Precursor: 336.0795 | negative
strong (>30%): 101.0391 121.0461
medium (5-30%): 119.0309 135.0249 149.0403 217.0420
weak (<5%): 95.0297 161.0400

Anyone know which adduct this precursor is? [M-H]-
What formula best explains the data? C18H12FN3O3
What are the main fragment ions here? 149.0403 C9H6FO-; 135.0249 C8H4FO-; 121.0461 C8H6F-; 119.0309 C8H4F-; 101.0391 C8H5-
What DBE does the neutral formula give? 14
What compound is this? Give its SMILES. Cc1c(C(=O)Nc2nonc2-c2ccccc2)oc2ccc(F)cc12
Which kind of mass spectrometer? Bruker timsTOF Pro 2
Which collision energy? 60 eV
CCS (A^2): 177.6
